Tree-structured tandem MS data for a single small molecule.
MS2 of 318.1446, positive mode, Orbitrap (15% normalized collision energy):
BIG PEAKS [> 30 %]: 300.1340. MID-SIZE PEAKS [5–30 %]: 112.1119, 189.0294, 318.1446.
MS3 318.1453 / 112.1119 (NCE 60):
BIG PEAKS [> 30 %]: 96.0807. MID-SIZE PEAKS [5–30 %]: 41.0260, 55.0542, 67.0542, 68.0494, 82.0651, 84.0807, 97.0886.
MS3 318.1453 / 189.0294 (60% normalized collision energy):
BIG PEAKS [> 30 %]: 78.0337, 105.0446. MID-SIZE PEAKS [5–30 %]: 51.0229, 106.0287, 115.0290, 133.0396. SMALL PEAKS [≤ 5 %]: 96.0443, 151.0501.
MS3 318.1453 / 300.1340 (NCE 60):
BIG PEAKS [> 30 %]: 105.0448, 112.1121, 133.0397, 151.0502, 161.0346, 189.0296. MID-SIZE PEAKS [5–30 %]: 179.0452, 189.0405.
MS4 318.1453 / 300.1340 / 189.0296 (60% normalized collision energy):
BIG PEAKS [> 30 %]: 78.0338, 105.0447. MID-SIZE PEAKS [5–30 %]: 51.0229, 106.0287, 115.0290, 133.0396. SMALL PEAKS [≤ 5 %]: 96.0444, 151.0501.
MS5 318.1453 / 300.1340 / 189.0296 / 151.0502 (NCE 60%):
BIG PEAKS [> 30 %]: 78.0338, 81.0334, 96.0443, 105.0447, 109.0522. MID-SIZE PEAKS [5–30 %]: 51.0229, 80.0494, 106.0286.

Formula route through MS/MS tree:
C16H20N3O4+, minus C9H6N2O4 gives C7H14N+
C16H20N3O4+, minus C7H15NO gives C9H5N2O3+
C16H20N3O4+, minus H2O gives C16H18N3O3+, minus C7H13N gives C9H5N2O3+
1. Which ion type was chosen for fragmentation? [M+H]+
2. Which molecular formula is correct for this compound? C16H19N3O4
3. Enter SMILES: CC(C)(O)C1CCCN1C(=O)c1ccc2[nH]c(=O)c(=O)[nH]c2c1
